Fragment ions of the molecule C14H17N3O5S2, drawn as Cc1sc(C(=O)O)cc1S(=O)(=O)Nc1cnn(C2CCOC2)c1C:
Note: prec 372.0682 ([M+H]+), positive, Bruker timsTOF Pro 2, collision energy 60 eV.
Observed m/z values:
[
	96.056 0.14
	108.056 0.23
	109.064 0.19
	110.072 0.33
	125.007 0.13
	136.087 1.00
	137.095 0.13
	188.968 0.40
]
